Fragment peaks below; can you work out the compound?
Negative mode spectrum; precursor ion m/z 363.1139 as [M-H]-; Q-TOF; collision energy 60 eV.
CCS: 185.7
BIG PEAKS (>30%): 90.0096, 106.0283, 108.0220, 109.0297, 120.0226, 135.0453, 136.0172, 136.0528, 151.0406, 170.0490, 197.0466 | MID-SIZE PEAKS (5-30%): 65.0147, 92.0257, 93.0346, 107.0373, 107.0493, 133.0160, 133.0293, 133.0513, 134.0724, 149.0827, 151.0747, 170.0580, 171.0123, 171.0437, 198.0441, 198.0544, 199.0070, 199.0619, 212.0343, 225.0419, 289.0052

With [M-H]- as the ion type, we get M = 363.1139 + 1.0073 = 364.1212.
formula_candidates=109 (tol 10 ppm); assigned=C16H20N4O4S; error=+1.8 ppm; rdbe=9
Going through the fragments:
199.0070 C8H7O4S-, loss of C8H12N4
149.0827 C7H9N4-, loss of C9H10O4S
135.0453 C8H7O2-, loss of C8H12N4O2S
133.0513 C6H5N4-, loss of C10H14O4S
133.0293 C8H5O2-, loss of C8H14N4O2S
92.0257 C4H2N3-, loss of C12H17NO4S
90.0096 C4N3-, loss of C12H19NO4S
Substructures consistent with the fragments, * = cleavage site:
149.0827 *Nc1nn(C(C)C)cc1C#N
92.0257 *c1nn(*)cc1C#N
90.0096 *c1nn(*)cc1C#N
Structure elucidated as COc1cc(C)c(S(=O)(=O)Nc2nn(C(C)C)cc2C#N)cc1OC; its formula is C16H20N4O4S.
